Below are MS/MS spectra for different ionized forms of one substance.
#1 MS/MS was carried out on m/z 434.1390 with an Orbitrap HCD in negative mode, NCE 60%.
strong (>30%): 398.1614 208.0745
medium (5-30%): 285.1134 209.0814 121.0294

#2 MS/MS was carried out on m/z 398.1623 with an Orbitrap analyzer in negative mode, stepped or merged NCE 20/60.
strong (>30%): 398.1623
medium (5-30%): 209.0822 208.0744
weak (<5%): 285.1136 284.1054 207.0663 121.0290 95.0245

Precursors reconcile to 399.1696 from 434.1390 as [M+Cl]-; 399.1696 from 398.1623 as [M-H]-.
1. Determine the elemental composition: C23H21N5O2
2. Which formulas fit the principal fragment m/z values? from the [M+Cl]- precursor, 398.1614 C23H20N5O2-; 208.0745 C12H8N4-
3. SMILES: c1(Nc2c(-c3ccccc3)nc3cnccn23)cccc(C(=O)N2CCOCC2)c1
4. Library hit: N-[3-(MORPHOLINE-4-CARBONYL)PHENYL]-2-PHENYLIMIDAZO[1,2-A]PYRAZIN-3-AMINE
